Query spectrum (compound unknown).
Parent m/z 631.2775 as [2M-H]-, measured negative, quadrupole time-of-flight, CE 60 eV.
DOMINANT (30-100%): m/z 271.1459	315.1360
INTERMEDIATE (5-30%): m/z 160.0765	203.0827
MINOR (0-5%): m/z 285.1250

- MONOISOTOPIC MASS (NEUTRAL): 316.1423
- Elemental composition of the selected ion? C34H39N4O8-
- Annotate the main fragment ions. 315.1360 C17H19N2O4-; 271.1459 C16H19N2O2-; 203.0827 C11H11N2O2-
- Which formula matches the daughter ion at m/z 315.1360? C17H19N2O4-
- What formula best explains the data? C17H20N2O4
- DBE: 9
- Annotated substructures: carboxylic acid, amide, lactam, benzene ring, pyrrolidine
- Compound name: 3-methyl-1-[3-(2-oxopyrrolidin-1-yl)benzoyl]pyrrolidine-3-carboxylic acid
- Putative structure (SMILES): CC1(C(=O)O)CCN(C(=O)c2cccc(N3CCCC3=O)c2)C1
